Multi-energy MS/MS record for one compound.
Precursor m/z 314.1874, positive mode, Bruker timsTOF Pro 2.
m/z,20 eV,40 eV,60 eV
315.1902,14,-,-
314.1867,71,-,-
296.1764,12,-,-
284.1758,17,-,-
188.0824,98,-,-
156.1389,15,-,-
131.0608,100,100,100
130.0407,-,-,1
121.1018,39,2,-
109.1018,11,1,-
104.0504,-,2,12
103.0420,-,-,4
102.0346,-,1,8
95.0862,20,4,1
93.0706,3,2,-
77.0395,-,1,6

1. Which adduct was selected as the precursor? [M+H-H2O]+
2. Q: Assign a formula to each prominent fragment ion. 296.1764 C18H22N3O+, 284.1758 C17H22N3O+, 188.0824 C10H10N3O+, 156.1389 C9H18NO+, 131.0608 C8H7N2+, 121.1018 C9H13+, 109.1018 C8H13+, 104.0504 C7H6N+
3. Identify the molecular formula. C18H25N3O3
4. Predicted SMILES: CC(C)(CNC(=O)CNc1ccc(C#N)cc1)C1(O)CCOCC1
